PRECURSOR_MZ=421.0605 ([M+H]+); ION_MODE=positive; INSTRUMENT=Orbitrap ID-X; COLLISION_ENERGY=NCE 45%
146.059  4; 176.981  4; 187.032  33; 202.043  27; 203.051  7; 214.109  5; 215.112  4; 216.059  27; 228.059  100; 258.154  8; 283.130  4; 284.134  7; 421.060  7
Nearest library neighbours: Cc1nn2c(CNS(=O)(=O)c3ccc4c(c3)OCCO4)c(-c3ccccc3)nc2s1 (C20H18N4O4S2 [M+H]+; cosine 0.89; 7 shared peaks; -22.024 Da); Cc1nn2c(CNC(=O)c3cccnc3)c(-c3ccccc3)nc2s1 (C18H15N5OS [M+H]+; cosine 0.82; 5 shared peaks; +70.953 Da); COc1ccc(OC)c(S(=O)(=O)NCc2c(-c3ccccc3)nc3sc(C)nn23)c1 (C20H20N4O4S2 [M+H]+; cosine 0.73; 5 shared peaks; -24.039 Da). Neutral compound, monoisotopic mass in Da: 420.0526. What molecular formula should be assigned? C18H14F2N4O2S2. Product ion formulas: 228.059 C12H10N3S+; 216.059 C11H10N3S+; 202.043 C10H8N3S+. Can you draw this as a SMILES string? Cc1nn2c(CNS(=O)(=O)c3cc(F)cc(F)c3)c(-c3ccccc3)nc2s1. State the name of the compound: 3,5-DIFLUORO-N-({2-METHYL-6-PHENYLIMIDAZO[2,1-B][1,3,4]THIADIAZOL-5-YL}METHYL)BENZENE-1-SULFONAMIDE.
